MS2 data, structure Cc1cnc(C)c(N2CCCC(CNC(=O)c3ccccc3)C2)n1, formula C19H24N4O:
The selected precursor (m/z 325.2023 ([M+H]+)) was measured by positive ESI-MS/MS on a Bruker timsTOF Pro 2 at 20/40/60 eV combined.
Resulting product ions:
Abundant, 30-100%	77.039, 105.034, 325.203
Less abundant, 5-30%	107.061, 136.087, 150.103, 204.150
Low abundance, 0-5%	80.050, 109.076, 190.134, 202.130
